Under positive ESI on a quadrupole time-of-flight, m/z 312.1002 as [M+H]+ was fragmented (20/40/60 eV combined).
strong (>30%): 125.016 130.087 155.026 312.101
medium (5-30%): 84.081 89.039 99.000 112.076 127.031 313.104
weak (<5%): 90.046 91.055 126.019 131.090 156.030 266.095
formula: C15H18ClNO4
smiles: COc1ccc(Cl)cc1CC(=O)N1CCC(C)(C(=O)O)C1
